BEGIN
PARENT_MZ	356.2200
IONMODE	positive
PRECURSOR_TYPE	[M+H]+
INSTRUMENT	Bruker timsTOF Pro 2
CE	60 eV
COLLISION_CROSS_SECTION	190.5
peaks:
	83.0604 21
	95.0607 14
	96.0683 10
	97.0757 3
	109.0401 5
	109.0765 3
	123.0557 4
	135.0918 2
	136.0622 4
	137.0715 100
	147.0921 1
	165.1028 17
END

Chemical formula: C18H25N7O. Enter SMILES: Cn1ccnc1C1OCCCC1Nc1ncnc2c1cnn2C(C)(C)C. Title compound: 1-tert-butyl-N-[(2S,3S)-2-(1-methyl-1H-imidazol-2-yl)oxan-3-yl]-1H-pyrazolo[3,4-d]pyrimidin-4-amine.
